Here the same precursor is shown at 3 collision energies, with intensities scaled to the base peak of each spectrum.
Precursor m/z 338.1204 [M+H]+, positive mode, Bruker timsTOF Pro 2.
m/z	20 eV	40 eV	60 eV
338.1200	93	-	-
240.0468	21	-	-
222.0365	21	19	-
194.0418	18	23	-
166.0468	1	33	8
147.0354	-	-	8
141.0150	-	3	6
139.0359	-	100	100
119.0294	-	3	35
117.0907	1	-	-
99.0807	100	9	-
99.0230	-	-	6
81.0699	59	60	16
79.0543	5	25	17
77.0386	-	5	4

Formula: C17H17F2NO4
Smiles: O=C(Cc1coc(-c2ccc(F)c(F)c2)n1)OCC1CCCCO1
